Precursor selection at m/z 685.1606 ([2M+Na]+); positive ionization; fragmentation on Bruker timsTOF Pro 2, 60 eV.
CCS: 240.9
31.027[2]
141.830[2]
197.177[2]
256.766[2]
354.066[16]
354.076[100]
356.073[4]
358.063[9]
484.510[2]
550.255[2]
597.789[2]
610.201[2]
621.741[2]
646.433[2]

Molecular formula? C14H19Cl2N3O2
Which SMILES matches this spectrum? CNC(=O)CCN(C)C(=O)NC(C)c1ccc(Cl)cc1Cl
What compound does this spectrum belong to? 3-({[(1S)-1-(2,4-dichlorophenyl)ethyl]carbamoyl}(methyl)amino)-N-methylpropanamide
